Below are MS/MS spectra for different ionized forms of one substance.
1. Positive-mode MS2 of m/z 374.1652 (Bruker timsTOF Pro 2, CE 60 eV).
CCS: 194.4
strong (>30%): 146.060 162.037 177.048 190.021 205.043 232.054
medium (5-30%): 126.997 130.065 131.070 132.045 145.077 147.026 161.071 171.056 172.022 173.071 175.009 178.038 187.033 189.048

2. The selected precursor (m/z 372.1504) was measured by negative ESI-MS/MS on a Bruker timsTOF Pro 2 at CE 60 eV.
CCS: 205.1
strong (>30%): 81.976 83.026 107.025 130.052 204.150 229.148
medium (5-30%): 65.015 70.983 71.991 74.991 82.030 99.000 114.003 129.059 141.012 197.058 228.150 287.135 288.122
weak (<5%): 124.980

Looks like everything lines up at 373.1579 from 374.1652 as [M+H]+, 373.1577 from 372.1504 as [M-H]- neutral.
FORMULA: C18H23N5O2S
FRAGMENTS: from the [M+H]+ precursor, 232.054 C11H10N3OS+, 205.043 C10H9N2OS+, 177.048 C9H9N2S+, 146.060 C9H8NO+, 132.045 C8H6NO+
SMILES: CC(=O)Nc1nc(C(=O)Nc2cccc(CN3CCN(C)CC3)c2)cs1
